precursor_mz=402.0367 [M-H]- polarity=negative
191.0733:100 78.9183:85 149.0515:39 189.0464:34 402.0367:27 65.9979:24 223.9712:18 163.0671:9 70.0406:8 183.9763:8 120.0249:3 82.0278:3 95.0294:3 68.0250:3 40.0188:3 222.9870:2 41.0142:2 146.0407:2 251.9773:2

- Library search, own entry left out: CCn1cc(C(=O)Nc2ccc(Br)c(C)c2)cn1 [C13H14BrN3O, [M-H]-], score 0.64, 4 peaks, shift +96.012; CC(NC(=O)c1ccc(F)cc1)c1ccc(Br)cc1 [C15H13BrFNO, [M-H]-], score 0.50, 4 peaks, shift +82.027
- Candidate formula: C17H15BrFN5O
- formula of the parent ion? C17H14BrFN5O-
- Any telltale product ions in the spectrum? 78.9183 = bromide
- Any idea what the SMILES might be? Cc1ccc(NC(=O)c2nnn(Cc3ccc(F)cc3)c2N)c(Br)c1
- MS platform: Orbitrap ID-X
- CE: NCE 20/30/60 merged
